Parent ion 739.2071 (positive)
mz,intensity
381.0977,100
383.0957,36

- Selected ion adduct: [2M+Na]+
- Give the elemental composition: C19H19ClN2O3
- Instrument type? Bruker timsTOF Pro 2
- Which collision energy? 40 eV
- Collision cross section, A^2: 252.0
